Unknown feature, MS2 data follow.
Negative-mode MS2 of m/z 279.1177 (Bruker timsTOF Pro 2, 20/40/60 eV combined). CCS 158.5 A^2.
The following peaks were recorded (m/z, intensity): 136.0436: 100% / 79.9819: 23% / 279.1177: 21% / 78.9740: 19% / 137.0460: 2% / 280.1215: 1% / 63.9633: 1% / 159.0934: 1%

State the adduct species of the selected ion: [M-H]-. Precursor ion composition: C14H19N2O2S-. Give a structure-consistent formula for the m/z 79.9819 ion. H2NO2S-. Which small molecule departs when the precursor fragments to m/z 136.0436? C10H9N. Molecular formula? C14H20N2O2S. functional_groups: sulfonamide; benzene ring; indole. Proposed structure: CCCCS(=O)(=O)NCCc1c[nH]c2ccccc12.
